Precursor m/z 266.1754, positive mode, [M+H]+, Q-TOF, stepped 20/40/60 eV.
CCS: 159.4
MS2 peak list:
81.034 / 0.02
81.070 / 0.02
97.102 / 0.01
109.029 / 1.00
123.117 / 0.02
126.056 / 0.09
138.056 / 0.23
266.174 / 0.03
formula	C15H23NO3
smiles	Cc1ccoc1C(=O)NCC1CCOC1C(C)(C)C
